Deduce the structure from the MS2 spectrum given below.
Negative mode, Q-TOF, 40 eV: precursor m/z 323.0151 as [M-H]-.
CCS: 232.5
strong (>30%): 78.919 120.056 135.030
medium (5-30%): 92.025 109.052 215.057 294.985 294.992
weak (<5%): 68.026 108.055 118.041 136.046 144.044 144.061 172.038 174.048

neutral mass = 324.0222
precursor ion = C12H12BrN4O2-
fragments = 294.985 C10H8BrN4O2-, 135.030 C5H3N4O-, 120.056 C6H6N3-, 92.025 C4H2N3-, 78.919 Br-
neutral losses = C2H4 (ethylene) to 294.985
diagnostic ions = 78.919 = bromide
formula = C12H13BrN4O2
rdbe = 8
groups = amide, furan, aryl bromide
smiles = Cc1cc(Br)oc1C(=O)NC1(c2nnc[nH]2)CCC1
